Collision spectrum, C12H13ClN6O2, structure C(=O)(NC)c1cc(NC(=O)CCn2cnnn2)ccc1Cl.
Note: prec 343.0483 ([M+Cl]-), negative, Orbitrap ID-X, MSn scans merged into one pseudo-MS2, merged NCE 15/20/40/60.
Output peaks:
<pre>
307.071, 1000 (C12H12ClN6O2-)
69.020, 938 (CHN4-)
183.033, 763 (C8H8ClN2O-)
147.056, 326 (C8H7N2O-)
279.065, 257
41.998, 97 (CNO-)
42.010, 50
126.012, 49 (C6H5ClN-)
</pre>
